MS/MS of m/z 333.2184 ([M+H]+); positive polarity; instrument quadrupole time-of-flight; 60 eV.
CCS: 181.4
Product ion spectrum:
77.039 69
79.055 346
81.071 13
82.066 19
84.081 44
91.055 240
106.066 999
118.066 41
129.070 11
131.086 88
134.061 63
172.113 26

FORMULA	C19H28N2O3
RDBE	7
GROUPS	amide, tertiary amine, benzene ring, piperidine
SMILES	N1(C(C(N)=O)c2ccccc2)CCC(OCC2CCCCO2)CC1
